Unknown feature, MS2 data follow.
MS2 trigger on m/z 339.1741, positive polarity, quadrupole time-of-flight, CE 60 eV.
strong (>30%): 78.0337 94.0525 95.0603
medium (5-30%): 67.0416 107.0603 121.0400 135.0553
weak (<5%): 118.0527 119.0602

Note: [M+H]+ assumed; M = 339.1741 - 1.0073 = 338.1668 Da.
Accurate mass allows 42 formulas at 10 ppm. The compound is C17H26N2O3S (+1.2 ppm, 6 rings plus double bonds).
Proposed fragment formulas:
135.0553 C7H7N2O+, loss of C10H20O2S
107.0603 C6H7N2+, loss of C11H20O3S
95.0603 C5H7N2+, loss of C12H20O3S
94.0525 C5H6N2+, loss of C12H21O3S
78.0337 C5H4N+, loss of C12H23NO3S
The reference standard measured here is 1-[2-(cyclohexylimino)-1,2-dihydropyridin-1-yl]-2-(2-methylpropanesulfonyl)ethan-1-one, C17H26N2O3S, C1CCC(N=c2ccccn2C(=O)CS(=O)(=O)CC(C)C)CC1.
